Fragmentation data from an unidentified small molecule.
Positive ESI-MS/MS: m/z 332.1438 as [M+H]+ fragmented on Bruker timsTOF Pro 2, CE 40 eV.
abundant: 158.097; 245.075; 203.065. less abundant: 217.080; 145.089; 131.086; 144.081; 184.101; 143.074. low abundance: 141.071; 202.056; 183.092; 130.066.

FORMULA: C17H21N3O2S
SMILES: Cc1cc(C)cc(-n2ccnc2SCC(=O)N2CCOCC2)c1
